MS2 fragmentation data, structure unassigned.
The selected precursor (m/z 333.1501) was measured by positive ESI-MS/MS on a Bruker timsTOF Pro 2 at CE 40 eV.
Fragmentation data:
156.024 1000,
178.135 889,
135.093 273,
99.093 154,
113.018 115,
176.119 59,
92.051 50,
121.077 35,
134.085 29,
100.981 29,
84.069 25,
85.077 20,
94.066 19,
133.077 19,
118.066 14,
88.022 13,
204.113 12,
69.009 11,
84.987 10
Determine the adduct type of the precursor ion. [M+H]+
Monoisotopic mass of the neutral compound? 332.1419
Assign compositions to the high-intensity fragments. 178.135 C10H16N3+; 156.024 C5H6N3OS+; 135.093 C8H11N2+; 113.018 C4H5N2S+; 99.093 C5H11N2+
What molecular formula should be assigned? C15H20N6OS
Groups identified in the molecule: tertiary amine, urea, pyridine, piperazine
Give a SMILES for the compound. c1ccc(CN2CCN(C(=O)Nc3nnc(CC)s3)CC2)nc1
